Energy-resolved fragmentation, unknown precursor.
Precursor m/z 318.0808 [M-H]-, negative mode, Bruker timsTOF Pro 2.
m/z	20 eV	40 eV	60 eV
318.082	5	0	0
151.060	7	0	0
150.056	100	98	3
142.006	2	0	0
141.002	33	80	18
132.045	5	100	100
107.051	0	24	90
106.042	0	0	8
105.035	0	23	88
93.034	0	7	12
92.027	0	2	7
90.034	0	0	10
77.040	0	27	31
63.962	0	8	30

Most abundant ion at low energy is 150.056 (C8H8NO2-); at high energy it is 132.045 (C8H6NO-).
1. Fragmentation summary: 150.056 C8H8NO2-, 141.002 C6H5O2S-, 132.045 C8H6NO-, 107.051 C7H7O-, 105.035 C7H5O-, 93.034 C6H5O-, 77.040 C6H5-, 63.962 O2S-
2. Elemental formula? C16H17NO4S
3. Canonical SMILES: Oc1cc(C)ccc1C(=O)NCCS(=O)(=O)c1ccccc1
